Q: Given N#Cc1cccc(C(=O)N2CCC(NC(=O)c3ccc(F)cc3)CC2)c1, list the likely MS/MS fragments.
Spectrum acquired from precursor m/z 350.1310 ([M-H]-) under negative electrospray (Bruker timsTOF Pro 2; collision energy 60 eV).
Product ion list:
S (above 30% of base peak)	95.030 [C6H4F-]	137.041 [C8H6FO-]
M (5-30%)	102.035 [C7H4N-]	164.052 [C9H7FNO-]
W (below 5%)	102.039	145.041 [C8H5N2O-]
